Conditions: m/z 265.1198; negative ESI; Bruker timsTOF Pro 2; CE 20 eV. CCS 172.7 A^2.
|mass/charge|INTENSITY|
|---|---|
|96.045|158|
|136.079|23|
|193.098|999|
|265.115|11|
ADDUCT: [M-H]-
NEUTRAL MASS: 266.1267
CANDIDATE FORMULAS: C13H18N2O4 (+1.6 ppm), C12H23ClO4 (-5.3 ppm), C11H15FN6O (-7.7 ppm); 16 CHNOPSFCl formulas within 10 ppm
FORMULA: C13H18N2O4
FRAGMENTS: 193.098 C10H13N2O2-; 96.045 C5H6NO-
SMILES: C1CC1CN(CCC(=O)O)C(=O)c1c(C)noc1C
